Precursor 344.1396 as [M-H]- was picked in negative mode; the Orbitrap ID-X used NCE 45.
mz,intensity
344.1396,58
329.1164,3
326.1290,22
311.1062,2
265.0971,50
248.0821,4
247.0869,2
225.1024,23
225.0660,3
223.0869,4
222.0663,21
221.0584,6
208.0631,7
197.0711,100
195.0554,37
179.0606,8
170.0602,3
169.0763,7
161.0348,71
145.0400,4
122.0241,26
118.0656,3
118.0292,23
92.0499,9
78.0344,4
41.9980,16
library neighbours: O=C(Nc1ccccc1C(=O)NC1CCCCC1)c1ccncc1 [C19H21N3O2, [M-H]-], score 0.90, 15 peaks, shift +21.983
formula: C21H19N3O2
precursor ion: C21H18N3O2-
fragments: 265.0971 C16H13N2O2-, 225.1024 C14H13N2O-, 197.0711 C12H9N2O-, 195.0554 C12H7N2O-, 161.0348 C8H5N2O2-
diagnostic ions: 41.9980 = cyanate
groups: amide, benzene ring, pyridine
smiles: CC(NC(=O)c1ccccc1NC(=O)c1cccnc1)c1ccccc1
